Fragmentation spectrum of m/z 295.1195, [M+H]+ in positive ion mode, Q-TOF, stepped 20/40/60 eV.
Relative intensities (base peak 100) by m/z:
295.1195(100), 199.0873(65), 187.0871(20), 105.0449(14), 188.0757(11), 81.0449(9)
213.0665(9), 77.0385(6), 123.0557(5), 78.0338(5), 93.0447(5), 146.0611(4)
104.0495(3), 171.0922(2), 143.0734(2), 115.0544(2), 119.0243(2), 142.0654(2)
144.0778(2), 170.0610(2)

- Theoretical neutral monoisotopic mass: 294.1117
- Identify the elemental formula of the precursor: C16H15N4O2+
- Top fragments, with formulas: 213.0665 C12H9N2O2+, 199.0873 C12H11N2O+, 187.0871 C11H11N2O+, 105.0449 C6H5N2+, 81.0449 C4H5N2+
- m/z 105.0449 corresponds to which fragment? C6H5N2+
- Fragment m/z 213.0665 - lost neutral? C4H6N2
- Informative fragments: 77.0385 = phenyl
- Deduce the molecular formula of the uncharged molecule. C16H14N4O2
- Index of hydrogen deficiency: 12
- What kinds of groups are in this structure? amide, benzene ring, pyridine, pyrazole
- Connectivity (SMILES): O=C(Cn1cccn1)Nc1ccnc(Oc2ccccc2)c1
- Best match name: N-(2-phenoxypyridin-4-yl)-2-(1H-pyrazol-1-yl)acetamide
